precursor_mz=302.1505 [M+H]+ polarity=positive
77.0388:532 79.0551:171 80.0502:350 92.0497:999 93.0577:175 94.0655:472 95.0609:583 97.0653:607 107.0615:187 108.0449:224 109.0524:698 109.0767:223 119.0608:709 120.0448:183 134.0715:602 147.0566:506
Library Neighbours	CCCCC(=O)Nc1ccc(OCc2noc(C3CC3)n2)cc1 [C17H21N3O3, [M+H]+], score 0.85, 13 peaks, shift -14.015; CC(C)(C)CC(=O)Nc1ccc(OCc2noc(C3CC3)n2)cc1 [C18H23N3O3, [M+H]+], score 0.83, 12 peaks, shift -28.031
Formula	C16H19N3O3
Fragments	147.0566 C8H7N2O+, 109.0524 C6H7NO+, 97.0653 C6H9O+, 92.0497 C6H6N+, 77.0388 C6H5+
Diagnostic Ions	77.0388 = phenyl
Smiles	c1(C)nc(COc2ccc(NC(=O)C3CC3(C)C)cc2)no1
Instrument	Bruker timsTOF Pro 2
Collision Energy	60 eV
Ccs	179.7
